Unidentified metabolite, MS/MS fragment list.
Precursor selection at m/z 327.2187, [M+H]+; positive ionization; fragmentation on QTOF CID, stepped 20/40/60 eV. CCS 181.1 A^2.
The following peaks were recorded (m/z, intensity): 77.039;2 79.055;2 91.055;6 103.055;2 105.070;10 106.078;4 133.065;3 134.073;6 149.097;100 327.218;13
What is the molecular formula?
C19H26N4O
Can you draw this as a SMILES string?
COc1c(C)cc(CNC2CCCN(c3cccnn3)C2)cc1C
